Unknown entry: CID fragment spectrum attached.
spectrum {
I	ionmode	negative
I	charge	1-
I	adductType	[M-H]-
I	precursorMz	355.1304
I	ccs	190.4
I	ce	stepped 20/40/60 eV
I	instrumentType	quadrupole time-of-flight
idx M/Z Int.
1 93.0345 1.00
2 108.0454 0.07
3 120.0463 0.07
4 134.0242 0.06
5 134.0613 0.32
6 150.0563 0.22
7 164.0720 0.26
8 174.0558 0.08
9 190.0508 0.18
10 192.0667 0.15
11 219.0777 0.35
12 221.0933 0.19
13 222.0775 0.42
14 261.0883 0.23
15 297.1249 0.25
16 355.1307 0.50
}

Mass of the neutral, [M-H]- basis: 355.1304 + 1.0073 = 356.1377 Da
Entry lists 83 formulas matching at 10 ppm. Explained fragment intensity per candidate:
C10H22F2N8S2 0.0 ppm, 100%
C12H20N8O3S -0.6 ppm, 100%
C19H20N2O5 +1.3 ppm, 100%
C16H21FN2O6 -1.9 ppm, 100%
C12H17F5N6O -2.0 ppm, 100%
Candidate C19H20N2O5 preferred (+1.3 ppm, RDBE 11); candidates such as C10H22F2N8S2 achieve the same coverage only with more heteroatom kinds.
Fragments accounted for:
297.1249 C17H17N2O3-, loss of C2H2O2
261.0883 C13H13N2O4-, loss of C6H6O
221.0933 C11H13N2O3-, loss of C8H6O2
219.0777 C11H11N2O3-, loss of C8H8O2
190.0508 C10H8NO3-, loss of C9H11NO2
164.0720 C9H10NO2-, loss of C10H9NO3
150.0563 C8H8NO2-, loss of C11H11NO3
134.0613 C8H8NO-, loss of C11H11NO4
93.0345 C6H5O-, loss of C13H14N2O4
Suggested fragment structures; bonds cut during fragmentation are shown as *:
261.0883 *CC(=O)NCC(=O)Nc1ccc2c(c1)OCCCO2
221.0933 *NCC(=O)Nc1ccc2c(c1)OCCCO2
219.0777 *NCC(=O)Nc1ccc2c(c1)OCCCO2
150.0563 *NC(=O)COc1ccccc1
Formula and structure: C19H20N2O5; O=C(COc1ccccc1)NCC(=O)Nc1ccc2c(c1)OCCCO2
